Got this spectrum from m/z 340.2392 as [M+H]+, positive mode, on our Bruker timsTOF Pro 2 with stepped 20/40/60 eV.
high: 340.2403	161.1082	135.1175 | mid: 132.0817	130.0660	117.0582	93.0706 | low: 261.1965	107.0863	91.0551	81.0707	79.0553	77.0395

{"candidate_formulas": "C21H29N3O (+2.5 ppm), C16H35FNO3P (-5.7 ppm), C17H35ClFNO2 (-6.2 ppm); 17 CHNOPSFCl formulas within 10 ppm", "formula": "C21H29N3O", "smiles": "O=C(CN1CCCC1c1cccnc1)NC1C2CC3CC(C2)CC1C3"}
